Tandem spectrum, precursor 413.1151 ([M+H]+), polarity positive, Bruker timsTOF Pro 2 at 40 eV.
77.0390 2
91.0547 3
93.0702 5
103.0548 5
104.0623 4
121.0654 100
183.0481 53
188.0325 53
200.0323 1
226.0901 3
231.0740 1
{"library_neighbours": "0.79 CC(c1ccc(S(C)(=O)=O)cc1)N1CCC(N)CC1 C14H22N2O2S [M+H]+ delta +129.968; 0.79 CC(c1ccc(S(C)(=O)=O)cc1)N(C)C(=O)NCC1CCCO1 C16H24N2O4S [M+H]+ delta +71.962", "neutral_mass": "412.1068", "candidate_formulas": "C22H13FN6O2 (-1.4 ppm), C19H19F3N2O3S (+2.4 ppm), C17H16N8O3S (+3.0 ppm), C18H21ClF4O4 (+3.3 ppm), C18H18F6O4 (-7.5 ppm); 238 CHNOPSFCl formulas within 10 ppm", "formula": "C19H19F3N2O3S", "fragments": "226.0901 C11H16NO2S+; 188.0325 C8H5F3NO+; 104.0623 C8H8+; 103.0548 C8H7+; 91.0547 C7H7+", "smiles": "CC(c1ccc(S(C)(=O)=O)cc1)N(C)Cc1nc2cc(C(F)(F)F)ccc2o1"}
